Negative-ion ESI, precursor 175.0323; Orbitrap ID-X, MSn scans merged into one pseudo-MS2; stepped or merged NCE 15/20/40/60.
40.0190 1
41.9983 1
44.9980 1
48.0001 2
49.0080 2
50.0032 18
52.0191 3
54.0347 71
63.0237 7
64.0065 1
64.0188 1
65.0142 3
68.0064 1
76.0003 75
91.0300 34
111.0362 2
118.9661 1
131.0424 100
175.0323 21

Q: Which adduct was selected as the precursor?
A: [M-H]-
Q: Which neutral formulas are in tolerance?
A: C6H6F2N2O2 (-0.9 ppm), C11H9Cl (+1.7 ppm), C7H10FO2P (-3.8 ppm); 4 CHNOPSFCl formulas within 5 ppm
Q: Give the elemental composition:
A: C6H6F2N2O2
Q: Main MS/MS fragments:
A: 131.0424 C5H5F2N2-; 91.0300 C5H3N2-
Q: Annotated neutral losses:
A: CO2 (carbon dioxide) to 131.0424
Q: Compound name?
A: 3-(DIFLUOROMETHYL)-1-METHYL-1H-PYRAZOLE-4-CARBOXYLIC ACID
Q: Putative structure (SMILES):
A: Cn1cc(C(=O)O)c(C(F)F)n1
